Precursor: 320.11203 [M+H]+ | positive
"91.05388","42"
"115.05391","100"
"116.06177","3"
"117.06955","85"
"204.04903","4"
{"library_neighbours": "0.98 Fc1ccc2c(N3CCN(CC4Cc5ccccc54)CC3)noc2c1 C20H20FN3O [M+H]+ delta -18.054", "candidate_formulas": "C9H20ClF2N5OS (+0.7 ppm), C15H12F3N5 (+0.9 ppm), C11H24Cl2FN3S (-1.4 ppm), C12H13F4N5O (-2.7 ppm), C9H17N7O4S (-4.8 ppm); 24 CHNOPSFCl formulas within 5 ppm", "formula": "C15H12F3N5", "diagnostic_ions": "91.05388 = benzyl/tropylium", "smiles": "FC(F)(F)c1cc(NCC2Cc3ccccc32)n2ncnc2n1", "instrument": "Orbitrap ID-X", "collision_energy": "60% (normalized)"}
